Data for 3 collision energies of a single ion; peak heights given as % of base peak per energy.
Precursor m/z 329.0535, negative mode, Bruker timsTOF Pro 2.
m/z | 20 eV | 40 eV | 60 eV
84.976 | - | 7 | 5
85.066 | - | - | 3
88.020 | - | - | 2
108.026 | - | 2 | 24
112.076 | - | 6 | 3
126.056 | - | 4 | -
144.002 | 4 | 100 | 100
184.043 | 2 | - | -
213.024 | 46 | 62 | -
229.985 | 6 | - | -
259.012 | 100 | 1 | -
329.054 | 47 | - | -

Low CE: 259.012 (C10H9ClFN2OS-) most intense. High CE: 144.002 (C6H4ClFN-) most intense.
1. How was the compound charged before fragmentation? [M-H]-
2. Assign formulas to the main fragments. 259.012 C10H9ClFN2OS-; 213.024 C9H7ClFN2O-; 144.002 C6H4ClFN-; 108.026 C6H3FN-
3. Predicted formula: C14H16ClFN2O2S
4. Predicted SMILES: c1(F)ccc(Cl)c(NC(=O)C2CSCN2C(=O)CCC)c1
